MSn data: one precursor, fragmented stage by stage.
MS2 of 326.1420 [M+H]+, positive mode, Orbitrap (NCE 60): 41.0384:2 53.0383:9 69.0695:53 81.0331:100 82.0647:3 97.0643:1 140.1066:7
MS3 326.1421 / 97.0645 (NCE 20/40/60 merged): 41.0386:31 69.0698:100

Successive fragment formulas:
C16H24NO4S+, minus C10H15NO3S gives C6H9O+
{"formula": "C16H23NO4S", "smiles": "O=S(=O)(Cc1ccco1)C1CCN(C(=O)C2CCCC2)CC1"}
